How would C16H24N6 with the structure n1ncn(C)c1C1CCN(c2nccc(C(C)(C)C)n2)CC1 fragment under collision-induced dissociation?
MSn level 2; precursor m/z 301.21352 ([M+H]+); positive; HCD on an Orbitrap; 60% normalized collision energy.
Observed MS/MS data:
strong (>30%): 216.15001 [C13H18N3+] 150.10277 [C8H12N3+] 124.08707 [C6H10N3+]
medium (5-30%): 164.11855 [C9H14N3+] 201.12640 [C12H15N3+] 110.07137 [C5H8N3+] 84.05566 [C3H6N3+] 271.16727 [C14H19N6+] 134.07146 [C7H8N3+] 186.10290 122.07146 [C6H8N3+] 110.09652 135.07932 [C7H9N3+] 123.07924 [C6H9N3+] 301.21420 [C16H25N6+] 148.08710 [C8H10N3+] 285.18332 [C15H21N6+]
weak (<5%): 190.13425 [C11H16N3+] 136.08711 [C7H10N3+] 82.06513 [C5H8N+]
